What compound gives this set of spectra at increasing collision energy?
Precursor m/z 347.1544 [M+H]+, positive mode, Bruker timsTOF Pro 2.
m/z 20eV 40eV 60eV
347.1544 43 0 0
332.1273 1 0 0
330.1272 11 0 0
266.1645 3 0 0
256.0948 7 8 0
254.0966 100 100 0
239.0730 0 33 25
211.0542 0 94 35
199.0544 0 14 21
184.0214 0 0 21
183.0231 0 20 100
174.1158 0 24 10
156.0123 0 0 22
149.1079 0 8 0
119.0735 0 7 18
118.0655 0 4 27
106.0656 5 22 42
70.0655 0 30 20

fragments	330.1272 C17H20N3O2S+, 254.0966 C11H16N3O2S+, 239.0730 C10H13N3O2S+, 174.1158 C11H14N2+, 156.0123 C6H6NO2S+, 119.0735 C8H9N+, 118.0655 C8H8N+, 106.0656 C7H8N+
formula	C17H22N4O2S
smiles	NS(=O)(=O)c1ccc(N2CCN(CCc3ccncc3)CC2)cc1
